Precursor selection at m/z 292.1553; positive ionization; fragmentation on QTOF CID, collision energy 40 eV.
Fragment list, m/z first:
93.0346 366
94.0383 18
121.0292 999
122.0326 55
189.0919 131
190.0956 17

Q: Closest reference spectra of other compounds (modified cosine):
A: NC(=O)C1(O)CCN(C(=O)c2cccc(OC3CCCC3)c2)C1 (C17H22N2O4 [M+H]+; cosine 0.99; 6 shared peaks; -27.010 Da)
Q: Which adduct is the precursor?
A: [M+H]+
Q: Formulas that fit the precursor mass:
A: C16H21NO4 (+3.3 ppm), C11H22ClN5O2 (+6.3 ppm), C10H22N5O3P (+6.9 ppm); 18 CHNOPSFCl formulas within 10 ppm
Q: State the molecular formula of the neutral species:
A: C16H21NO4
Q: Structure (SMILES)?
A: CCC(NC(=O)c1cccc(OC2CCCC2)c1)C(=O)O
